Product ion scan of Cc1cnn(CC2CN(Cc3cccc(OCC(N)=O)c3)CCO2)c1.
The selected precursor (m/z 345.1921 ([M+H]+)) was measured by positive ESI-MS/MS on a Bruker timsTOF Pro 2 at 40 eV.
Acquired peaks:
Big peaks [30-100%]: 164.0714,107.0496
Mid-size peaks [5-30%]: 139.0874,121.0755
Small peaks [0-5%]: 345.1918,98.0604,263.1395,77.0388
Collision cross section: 177.4
